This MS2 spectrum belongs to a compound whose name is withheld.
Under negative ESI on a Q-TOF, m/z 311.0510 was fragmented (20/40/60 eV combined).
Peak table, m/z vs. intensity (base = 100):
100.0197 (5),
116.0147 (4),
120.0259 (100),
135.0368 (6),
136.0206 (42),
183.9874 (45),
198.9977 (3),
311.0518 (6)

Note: [M-H]- assumed; M = 311.0510 + 1.0073 = 312.0583 Da.
Mass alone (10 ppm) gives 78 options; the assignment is C13H13FN2O4S, error +0.9 ppm, RDBE 8.
Explained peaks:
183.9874 C7H3FNO2S-, loss of C6H9NO2
120.0259 C7H3FN-, loss of C6H9NO4S
100.0197 C7H2N-, loss of C6H10FNO4S
Fragment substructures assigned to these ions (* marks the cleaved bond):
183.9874 *S(=O)(=O)c1cccc(F)c1C#N
120.0259 *c1cccc(F)c1C#N
100.0197 *c1cccc(*)c1C#N
We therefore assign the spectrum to CC1(C(=O)O)CCCN1S(=O)(=O)c1cccc(F)c1C#N, a compound of formula C13H13FN2O4S.
